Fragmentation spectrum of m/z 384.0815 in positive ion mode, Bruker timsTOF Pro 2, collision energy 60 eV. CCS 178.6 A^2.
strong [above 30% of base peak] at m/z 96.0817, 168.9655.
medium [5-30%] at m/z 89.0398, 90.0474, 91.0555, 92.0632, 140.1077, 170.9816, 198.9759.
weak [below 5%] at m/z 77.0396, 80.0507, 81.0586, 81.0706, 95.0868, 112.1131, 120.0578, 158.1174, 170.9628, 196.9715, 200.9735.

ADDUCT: [M+H]+
FORMULA: C17H22BrNO4
NAME: 3-{1-[2-(5-bromo-2-methoxyphenyl)acetyl]piperidin-3-yl}propanoic acid
SMILES: COc1ccc(Br)cc1CC(=O)N1CCCC(CCC(=O)O)C1
